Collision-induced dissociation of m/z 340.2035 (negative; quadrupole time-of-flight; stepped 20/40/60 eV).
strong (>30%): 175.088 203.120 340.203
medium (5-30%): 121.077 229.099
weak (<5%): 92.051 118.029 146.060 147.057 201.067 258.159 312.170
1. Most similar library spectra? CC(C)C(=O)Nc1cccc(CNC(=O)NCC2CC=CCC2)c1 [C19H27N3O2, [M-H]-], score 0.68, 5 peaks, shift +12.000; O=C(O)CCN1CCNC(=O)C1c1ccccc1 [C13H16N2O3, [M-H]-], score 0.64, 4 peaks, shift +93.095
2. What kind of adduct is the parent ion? [M-H]-
3. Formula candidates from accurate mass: C20H27N3O2 (+1.3 ppm), C15H28ClN7 (+3.8 ppm), C10H28FN9OS (-4.0 ppm); 28 CHNOPSFCl formulas within 10 ppm
4. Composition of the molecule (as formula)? C20H27N3O2
5. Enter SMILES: N(C(=O)C1CCC1)c1cccc(CNC(=O)NCC2CC=CCC2)c1
